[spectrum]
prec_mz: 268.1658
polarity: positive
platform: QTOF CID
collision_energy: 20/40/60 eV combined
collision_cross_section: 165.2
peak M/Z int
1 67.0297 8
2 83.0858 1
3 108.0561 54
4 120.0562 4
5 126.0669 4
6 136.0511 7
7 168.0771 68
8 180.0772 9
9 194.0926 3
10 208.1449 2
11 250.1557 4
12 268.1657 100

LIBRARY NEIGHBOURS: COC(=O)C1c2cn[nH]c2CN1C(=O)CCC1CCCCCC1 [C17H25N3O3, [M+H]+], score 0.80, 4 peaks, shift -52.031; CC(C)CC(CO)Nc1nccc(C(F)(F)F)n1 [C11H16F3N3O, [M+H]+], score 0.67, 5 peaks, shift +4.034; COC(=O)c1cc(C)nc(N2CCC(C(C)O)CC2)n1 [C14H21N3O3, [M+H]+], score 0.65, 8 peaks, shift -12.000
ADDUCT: [M+H]+
NEUTRAL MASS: 267.1583
FORMULA: C13H21N3O3
FRAGMENTS: 180.0772 C8H10N3O2+; 168.0771 C7H10N3O2+; 108.0561 C5H6N3+
SMILES: COC(=O)c1cc(C)nc(NC(CO)C(C)(C)C)n1
